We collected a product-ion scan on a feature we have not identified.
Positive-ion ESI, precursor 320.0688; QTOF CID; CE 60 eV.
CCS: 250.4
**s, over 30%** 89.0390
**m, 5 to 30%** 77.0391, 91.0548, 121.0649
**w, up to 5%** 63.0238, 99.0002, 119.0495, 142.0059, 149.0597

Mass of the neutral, [M+H]+ basis: 320.0688 - 1.0073 = 319.0615 Da
Elemental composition C16H14ClNO4 (+1.2 ppm, RDBE 10), picked from 74 formulas within 10 ppm.
Annotated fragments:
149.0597 C9H9O2+, loss of C7H6ClNO2
121.0649 C8H9O+, loss of C8H6ClNO3
91.0548 C7H7+, loss of C9H8ClNO4; benzyl/tropylium
89.0390 C7H5+, loss of C9H10ClNO4
77.0391 C6H5+, loss of C10H10ClNO4; phenyl
Taken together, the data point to COCc1cccc(C(=O)Nc2ccc(C(=O)O)c(Cl)c2)c1 (C16H14ClNO4).
